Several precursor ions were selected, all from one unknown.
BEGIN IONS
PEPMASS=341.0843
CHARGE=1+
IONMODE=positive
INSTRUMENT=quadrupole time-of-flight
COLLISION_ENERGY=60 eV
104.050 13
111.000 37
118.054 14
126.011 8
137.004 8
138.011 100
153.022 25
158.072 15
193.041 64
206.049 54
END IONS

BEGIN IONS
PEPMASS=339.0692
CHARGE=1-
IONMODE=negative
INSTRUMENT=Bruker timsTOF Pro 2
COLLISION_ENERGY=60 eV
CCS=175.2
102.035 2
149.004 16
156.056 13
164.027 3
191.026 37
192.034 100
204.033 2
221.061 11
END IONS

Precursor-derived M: 340.0770 from 341.0843 as [M+H]+; 340.0765 from 339.0692 as [M-H]-.
Elemental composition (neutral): C14H17ClN4O2S. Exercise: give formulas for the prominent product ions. from the [M-H]- precursor, 221.061 C10H10ClN4-, 192.034 C9H7ClN3-, 156.056 C9H6N3-. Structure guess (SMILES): C=CCCS(=O)(=O)NCCc1nc(-c2ccc(Cl)cc2)n[nH]1. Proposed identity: N-{2-[3-(4-chlorophenyl)-1H-1,2,4-triazol-5-yl]ethyl}but-3-ene-1-sulfonamide.
